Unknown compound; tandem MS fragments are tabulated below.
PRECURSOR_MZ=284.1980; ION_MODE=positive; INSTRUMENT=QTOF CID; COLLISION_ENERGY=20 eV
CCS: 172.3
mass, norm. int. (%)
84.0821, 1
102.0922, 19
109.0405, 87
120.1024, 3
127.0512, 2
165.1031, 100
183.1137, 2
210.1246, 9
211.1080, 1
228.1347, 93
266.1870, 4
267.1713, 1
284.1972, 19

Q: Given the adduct [M+H]+, what is the neutral mass? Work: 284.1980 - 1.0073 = 283.1907 Da.
Filtering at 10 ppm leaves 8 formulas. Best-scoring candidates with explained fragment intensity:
C14H25N3O3 +4.0 ppm, 100%
C12H27F2N3S +4.8 ppm, 33%
C9H26ClN7O +7.0 ppm, 42%
C8H26N7O2P +7.6 ppm, 72%
Best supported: C14H25N3O3, mass error +4.0 ppm, RDBE 4.
Major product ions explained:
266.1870 C14H24N3O2+, loss of water (H2O)
228.1347 C10H18N3O3+, loss of butene (C4H8)
210.1246 C10H16N3O2+, loss of C4H10O
165.1031 C9H13N2O+, loss of C5H13NO2
120.1024 C5H14NO2+, loss of C9H12N2O
109.0405 C5H5N2O+, loss of C9H21NO2
102.0922 C5H12NO+, loss of C9H14N2O2
These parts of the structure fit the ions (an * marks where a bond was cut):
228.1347 *n1ncc(C(=O)NC(CC)(CO)CO)c1C
165.1031 *C(=O)c1cnn(C(C)(C)C)c1C
120.1024 *NC(CC)(CO)CO
109.0405 *C(=O)c1cnn(*)c1C
With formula C14H25N3O3, the structure that explains the spectrum is CCC(CO)(CO)NC(=O)c1cnn(C(C)(C)C)c1C.
